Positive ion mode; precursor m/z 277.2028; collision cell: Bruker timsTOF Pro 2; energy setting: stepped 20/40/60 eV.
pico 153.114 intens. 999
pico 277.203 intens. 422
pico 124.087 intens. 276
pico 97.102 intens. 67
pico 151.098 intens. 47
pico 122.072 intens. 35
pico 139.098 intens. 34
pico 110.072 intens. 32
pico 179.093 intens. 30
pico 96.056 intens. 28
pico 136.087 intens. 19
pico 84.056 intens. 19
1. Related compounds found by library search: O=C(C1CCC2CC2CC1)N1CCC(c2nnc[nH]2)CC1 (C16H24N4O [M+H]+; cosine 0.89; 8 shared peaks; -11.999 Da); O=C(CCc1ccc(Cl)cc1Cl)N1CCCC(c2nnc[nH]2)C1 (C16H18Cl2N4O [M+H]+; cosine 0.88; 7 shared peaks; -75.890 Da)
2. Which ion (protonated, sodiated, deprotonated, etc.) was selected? [M+H]+
3. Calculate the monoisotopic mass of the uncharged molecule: 276.1950
4. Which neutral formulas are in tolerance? C15H24N4O (+1.9 ppm), C14H28O5 (+6.7 ppm), C8H21FN10 (+7.4 ppm); 7 CHNOPSFCl formulas within 10 ppm
5. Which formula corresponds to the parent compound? C15H24N4O
6. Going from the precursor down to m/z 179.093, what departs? C7H14
7. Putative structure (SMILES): [nH]1nc(C2CCN(C(=O)C3CC3CC(C)C)C2)nc1C
